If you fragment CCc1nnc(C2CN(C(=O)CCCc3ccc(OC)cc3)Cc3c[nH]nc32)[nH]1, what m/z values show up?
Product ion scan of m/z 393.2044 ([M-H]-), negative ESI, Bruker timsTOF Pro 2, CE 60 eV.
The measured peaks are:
175.086 100 "C10H11N2O-"
188.094 68 "C9H10N5-"
105.045 43 "C6H5N2-"
217.120 19 "C10H13N6-"
135.068 14 "C6H7N4-"
176.093 11 "C8H10N5-"
161.083 10 "C8H9N4-"
186.079 10 "C9H8N5-"
Collision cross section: 204.0
